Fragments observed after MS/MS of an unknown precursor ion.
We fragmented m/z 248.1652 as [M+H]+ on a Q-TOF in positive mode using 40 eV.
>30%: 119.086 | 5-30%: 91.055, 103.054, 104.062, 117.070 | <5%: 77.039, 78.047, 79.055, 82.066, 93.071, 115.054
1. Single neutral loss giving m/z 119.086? C6H11NO2
2. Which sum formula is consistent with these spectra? C15H21NO2
3. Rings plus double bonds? 6
4. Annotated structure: CCc1cccc(CN2CCC(C(=O)O)CC2)c1
